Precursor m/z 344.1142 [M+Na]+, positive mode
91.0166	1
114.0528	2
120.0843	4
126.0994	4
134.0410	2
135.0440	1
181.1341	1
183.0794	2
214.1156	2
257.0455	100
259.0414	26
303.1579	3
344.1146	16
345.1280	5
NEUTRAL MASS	321.1244
CANDIDATE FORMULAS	C16H20ClN3O2 (+1.8 ppm), C14H25ClNO3P (-3.4 ppm), C12H24N3O3PS (-8.2 ppm); 44 CHNOPSFCl formulas within 10 ppm
FORMULA	C16H20ClN3O2
SMILES	CN(C)C(=O)CC1(O)CCCN(c2ccc(Cl)cc2C#N)C1
INSTRUMENT	Bruker timsTOF Pro 2
COLLISION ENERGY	40 eV
CCS	177.2
